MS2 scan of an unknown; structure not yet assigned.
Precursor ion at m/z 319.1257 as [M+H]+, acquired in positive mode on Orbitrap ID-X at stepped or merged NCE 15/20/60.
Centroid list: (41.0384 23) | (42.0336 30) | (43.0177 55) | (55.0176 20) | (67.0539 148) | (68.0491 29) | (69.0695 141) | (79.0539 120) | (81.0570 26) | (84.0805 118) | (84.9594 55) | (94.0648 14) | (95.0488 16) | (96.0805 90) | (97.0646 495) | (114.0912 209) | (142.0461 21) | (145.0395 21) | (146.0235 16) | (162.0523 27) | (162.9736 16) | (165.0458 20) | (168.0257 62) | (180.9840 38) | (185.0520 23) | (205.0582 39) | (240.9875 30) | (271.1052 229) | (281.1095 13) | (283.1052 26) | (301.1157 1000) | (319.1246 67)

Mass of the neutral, [M+H]+ basis: 319.1257 - 1.0073 = 318.1184 Da
29 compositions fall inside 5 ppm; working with C14H17F3N2O3 (-2.2 ppm; RDBE 6).
Taking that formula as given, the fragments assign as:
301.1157 C14H16F3N2O2+, loss of water (H2O)
271.1052 C13H14F3N2O+, loss of CH4O2
114.0912 C6H12NO+, loss of C8H6F3NO2
97.0646 C6H9O+, loss of C8H9F3N2O2
96.0805 C6H10N+, loss of C8H8F3NO3
84.0805 C5H10N+, loss of C9H8F3NO3
79.0539 C6H7+, loss of C8H11F3N2O3
69.0695 C5H9+, loss of C9H9F3N2O3
67.0539 C5H7+, loss of C9H11F3N2O3
Substructure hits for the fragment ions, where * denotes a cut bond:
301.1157 *C1(CNC(=O)Nc2ccccc2C(F)(F)F)CCOCC1
114.0912 *NCC1(*)CCOCC1
97.0646 *CC1(*)CCOCC1
79.0539 *c1ccccc1*
Taken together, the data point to O=C(NCC1(O)CCOCC1)Nc1ccccc1C(F)(F)F (C14H17F3N2O3).
